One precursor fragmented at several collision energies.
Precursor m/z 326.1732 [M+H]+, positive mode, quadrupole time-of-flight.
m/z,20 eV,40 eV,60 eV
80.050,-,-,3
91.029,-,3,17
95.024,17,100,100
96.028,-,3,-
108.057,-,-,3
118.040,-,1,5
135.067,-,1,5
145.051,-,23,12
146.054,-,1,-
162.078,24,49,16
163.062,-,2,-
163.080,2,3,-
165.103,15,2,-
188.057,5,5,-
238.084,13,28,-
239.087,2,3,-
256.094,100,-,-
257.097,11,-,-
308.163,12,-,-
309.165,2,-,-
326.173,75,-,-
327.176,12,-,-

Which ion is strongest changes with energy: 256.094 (C11H10N7O+) at the low end, 95.024 (C4H3N2O+) at the high end.
Formula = C16H19N7O
Smiles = CCC(CC)n1nccc1C(=O)Nc1ccc(-n2cncn2)cn1
Name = 1-(pentan-3-yl)-N-[5-(1H-1,2,4-triazol-1-yl)pyridin-2-yl]-1H-pyrazole-5-carboxamide
